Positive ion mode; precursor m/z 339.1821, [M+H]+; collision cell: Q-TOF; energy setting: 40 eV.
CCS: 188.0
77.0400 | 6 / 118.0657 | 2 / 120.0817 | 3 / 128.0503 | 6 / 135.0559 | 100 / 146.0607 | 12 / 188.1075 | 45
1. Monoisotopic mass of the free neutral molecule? 338.1743
2. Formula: C19H22N4O2
3. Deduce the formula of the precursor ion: C19H23N4O2+
4. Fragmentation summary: 188.1075 C12H14NO+, 146.0607 C9H8NO+, 135.0559 C7H7N2O+, 128.0503 C9H6N+, 120.0817 C8H10N+, 77.0400 C6H5+
5. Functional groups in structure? amide; benzene ring; pyrazole
6. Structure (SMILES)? C(CNC(=O)c1cc(C2CC2)[nH]n1)CC(=O)N1CCc2ccccc21
7. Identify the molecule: 5-cyclopropyl-N-[4-(2,3-dihydro-1H-indol-1-yl)-4-oxobutyl]-1H-pyrazole-3-carboxamide
